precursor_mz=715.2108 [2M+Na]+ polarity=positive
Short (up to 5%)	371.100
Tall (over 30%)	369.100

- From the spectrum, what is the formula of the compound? C16H18N4O3S
- Which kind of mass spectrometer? Bruker timsTOF Pro 2
- Collision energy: 20/40/60 eV combined
- Collision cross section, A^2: 254.9
